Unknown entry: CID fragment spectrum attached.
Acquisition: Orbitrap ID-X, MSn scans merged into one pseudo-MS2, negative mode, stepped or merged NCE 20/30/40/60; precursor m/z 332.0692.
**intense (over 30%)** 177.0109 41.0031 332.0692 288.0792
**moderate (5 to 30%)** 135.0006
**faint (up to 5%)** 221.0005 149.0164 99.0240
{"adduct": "[M-H]-", "precursor_ion": "C17H15ClNO4-", "neutral_losses": "CO2 (carbon dioxide) to 288.0792", "formula": "C17H16ClNO4", "rdbe": "10", "groups": "carboxylic acid; amide; benzene ring; piperidine; furan; aryl chloride", "smiles": "O=C(O)C1CCCN(C(=O)c2ccc(-c3ccccc3Cl)o2)C1"}
